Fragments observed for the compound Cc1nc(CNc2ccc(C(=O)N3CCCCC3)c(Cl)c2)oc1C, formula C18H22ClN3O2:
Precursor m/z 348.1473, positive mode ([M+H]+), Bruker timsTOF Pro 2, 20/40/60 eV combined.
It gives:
picco 110.0604 int. 429
picco 112.0762 int. 45
picco 126.0110 int. 23
picco 154.0059 int. 261
picco 239.0953 int. 999
picco 263.0587 int. 22
picco 348.1475 int. 52
